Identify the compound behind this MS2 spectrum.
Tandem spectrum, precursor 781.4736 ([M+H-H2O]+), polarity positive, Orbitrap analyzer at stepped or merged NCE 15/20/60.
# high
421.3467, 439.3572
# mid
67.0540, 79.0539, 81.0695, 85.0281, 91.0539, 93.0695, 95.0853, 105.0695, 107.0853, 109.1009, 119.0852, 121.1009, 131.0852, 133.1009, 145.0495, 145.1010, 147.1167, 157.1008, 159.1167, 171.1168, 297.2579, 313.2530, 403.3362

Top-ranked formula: C42H70O14. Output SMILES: CC(=CCCC(CO)C1CCC2(C)C3CCC4C(C)(C)C(OC5OC(CO)C(O)C(O)C5O)CC(O)C45CC35CCC12C)COC1OC(CO)C(O)C(O)C1O. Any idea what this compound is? (24Z)-26-(Hexopyranosyloxy)-1,21-dihydroxy-9,19-cyclolanost-24-en-3-yl hexopyranoside.
